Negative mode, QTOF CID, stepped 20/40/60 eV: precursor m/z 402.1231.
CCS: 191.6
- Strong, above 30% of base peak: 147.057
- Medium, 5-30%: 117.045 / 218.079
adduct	[M+Cl]-
formula	C20H21N3O4
rdbe	12
groups	amide; lactam; methoxy; benzene ring
name	N-[3-(methoxymethyl)phenyl]-4-oxo-4-(3-oxo-1,2,3,4-tetrahydroquinoxalin-1-yl)butanamide
smiles	COCc1cccc(NC(=O)CCC(=O)N2CC(=O)Nc3ccccc32)c1
